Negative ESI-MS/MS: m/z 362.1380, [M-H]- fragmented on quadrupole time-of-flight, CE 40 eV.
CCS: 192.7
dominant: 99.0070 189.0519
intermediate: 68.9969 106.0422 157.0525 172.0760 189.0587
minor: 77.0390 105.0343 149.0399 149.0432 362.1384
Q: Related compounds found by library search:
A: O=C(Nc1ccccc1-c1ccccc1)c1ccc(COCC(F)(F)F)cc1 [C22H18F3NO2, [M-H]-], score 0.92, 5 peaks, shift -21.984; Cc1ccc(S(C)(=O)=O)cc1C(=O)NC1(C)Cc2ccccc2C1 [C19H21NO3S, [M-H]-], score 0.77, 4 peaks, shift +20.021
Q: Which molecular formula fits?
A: C20H20F3NO2
Q: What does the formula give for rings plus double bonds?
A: 10
Q: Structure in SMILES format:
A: O=C(NC(c1ccccc1)C1CC1)c1ccc(COCC(F)(F)F)cc1
